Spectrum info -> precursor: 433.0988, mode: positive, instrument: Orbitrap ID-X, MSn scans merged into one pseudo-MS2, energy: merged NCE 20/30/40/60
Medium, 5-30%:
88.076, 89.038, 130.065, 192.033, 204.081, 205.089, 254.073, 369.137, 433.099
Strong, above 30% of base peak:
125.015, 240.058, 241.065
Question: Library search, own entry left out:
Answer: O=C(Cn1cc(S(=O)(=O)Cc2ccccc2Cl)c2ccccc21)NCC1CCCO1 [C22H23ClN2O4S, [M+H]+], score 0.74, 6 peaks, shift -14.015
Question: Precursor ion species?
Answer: [M+H]+
Question: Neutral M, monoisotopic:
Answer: 432.0911
Question: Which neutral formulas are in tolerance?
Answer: C28H17O3P (0.0 ppm), C18H15F2N6O3P (+0.9 ppm), C21H21ClN2O4S (+1.1 ppm); 151 CHNOPSFCl formulas within 5 ppm
Question: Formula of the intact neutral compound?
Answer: C21H21ClN2O4S
Question: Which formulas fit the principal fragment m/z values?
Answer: 240.058 C15H11ClN+; 204.081 C15H10N+; 125.015 C7H6Cl+
Question: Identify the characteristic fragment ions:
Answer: 125.015 = chlorobenzyl
Question: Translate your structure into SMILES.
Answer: O=C(CS(=O)(=O)c1cn(Cc2ccc(Cl)cc2)c2ccccc12)N1CCOCC1
